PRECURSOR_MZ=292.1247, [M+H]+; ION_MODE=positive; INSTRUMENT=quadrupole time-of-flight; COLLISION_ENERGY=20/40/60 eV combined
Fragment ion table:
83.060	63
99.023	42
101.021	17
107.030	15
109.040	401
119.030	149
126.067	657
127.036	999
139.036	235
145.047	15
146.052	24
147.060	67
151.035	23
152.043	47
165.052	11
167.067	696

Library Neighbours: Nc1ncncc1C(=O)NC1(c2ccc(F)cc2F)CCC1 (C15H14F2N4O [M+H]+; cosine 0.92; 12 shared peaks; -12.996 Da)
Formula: C15H15F2N3O
Fragments: 167.067 C10H9F2+; 152.043 C9H6F2+; 147.060 C10H8F+; 139.036 C8H5F2+; 127.036 C7H5F2+; 126.067 C5H8N3O+; 109.040 C5H5N2O+; 83.060 C4H7N2+
Groups: amide; benzene ring; pyrazole; aryl fluoride
Smiles: Cn1cc(C(=O)NC2(c3ccc(F)cc3F)CCC2)cn1
